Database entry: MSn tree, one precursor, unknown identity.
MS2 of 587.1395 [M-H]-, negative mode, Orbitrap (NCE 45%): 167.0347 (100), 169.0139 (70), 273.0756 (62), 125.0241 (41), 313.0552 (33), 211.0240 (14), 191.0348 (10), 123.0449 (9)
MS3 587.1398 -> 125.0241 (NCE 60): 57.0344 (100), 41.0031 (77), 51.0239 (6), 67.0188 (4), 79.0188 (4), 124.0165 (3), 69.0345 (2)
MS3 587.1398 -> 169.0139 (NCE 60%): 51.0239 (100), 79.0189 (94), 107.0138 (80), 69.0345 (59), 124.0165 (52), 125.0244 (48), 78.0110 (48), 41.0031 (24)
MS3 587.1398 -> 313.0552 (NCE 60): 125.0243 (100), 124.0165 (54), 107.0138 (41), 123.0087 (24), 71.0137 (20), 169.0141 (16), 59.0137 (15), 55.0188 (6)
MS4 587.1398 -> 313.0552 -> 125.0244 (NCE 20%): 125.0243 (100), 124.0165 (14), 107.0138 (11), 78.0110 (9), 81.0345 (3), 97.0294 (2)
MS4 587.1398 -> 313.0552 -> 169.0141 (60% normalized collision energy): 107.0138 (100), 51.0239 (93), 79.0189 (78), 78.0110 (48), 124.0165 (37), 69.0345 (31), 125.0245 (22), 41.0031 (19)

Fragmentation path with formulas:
C28H27O14- -(C22H22O11)-> C6H5O3-
C28H27O14- -(C21H22O9)-> C7H5O5-
C28H27O14- -(C15H14O5)-> C13H13O9- -(C7H8O6)-> C6H5O3-
C28H27O14- -(C15H14O5)-> C13H13O9- -(C6H8O4)-> C7H5O5-
What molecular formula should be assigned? C28H28O14. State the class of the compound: Phenylpropanoids and polyketides > Flavonoids > Flavonoid glycosides. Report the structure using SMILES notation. O=C(OCC1OC(Oc2cc(O)c(C(=O)CCc3ccc(O)cc3)c(O)c2)C(O)C(O)C1O)c1cc(O)c(O)c(O)c1.
